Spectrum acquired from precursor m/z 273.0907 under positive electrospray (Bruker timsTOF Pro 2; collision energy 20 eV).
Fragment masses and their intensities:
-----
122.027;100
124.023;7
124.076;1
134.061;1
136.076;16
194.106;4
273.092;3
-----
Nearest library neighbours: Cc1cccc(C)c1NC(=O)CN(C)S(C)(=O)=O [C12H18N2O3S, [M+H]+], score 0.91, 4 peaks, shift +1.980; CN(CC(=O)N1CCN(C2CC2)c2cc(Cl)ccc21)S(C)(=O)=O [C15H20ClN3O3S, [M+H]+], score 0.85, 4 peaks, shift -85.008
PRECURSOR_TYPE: [M+H]+
Candidate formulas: C19H12O2 (-1.1 ppm), C11H16N2O4S (+1.3 ppm), C17H11F3 (+7.9 ppm), C13H14F2O4 (-9.5 ppm); 39 CHNOPSFCl formulas within 10 ppm
Write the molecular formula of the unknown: C11H16N2O4S
Which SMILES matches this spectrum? COc1cccc(NC(=O)CN(C)S(C)(=O)=O)c1
